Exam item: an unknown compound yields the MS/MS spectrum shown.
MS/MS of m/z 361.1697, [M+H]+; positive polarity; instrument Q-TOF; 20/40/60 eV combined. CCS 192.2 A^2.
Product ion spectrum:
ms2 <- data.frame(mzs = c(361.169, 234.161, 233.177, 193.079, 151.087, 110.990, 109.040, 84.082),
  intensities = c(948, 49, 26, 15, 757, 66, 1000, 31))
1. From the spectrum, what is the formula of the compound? C18H24N4O2S
2. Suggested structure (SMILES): c1(C(=O)N2CCC(NC(=O)c3ccsc3)CC2)cc(C)n(C(C)C)n1
